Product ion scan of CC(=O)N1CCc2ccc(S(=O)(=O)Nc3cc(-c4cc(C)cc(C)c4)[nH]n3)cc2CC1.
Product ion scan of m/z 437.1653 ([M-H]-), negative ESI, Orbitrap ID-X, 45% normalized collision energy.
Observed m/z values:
major [above 30% of base peak] at m/z 252.0693,188.1074.
moderate [5-30%] at m/z 204.1023,63.9620.
minor [below 5%] at m/z 437.1650,117.0706.
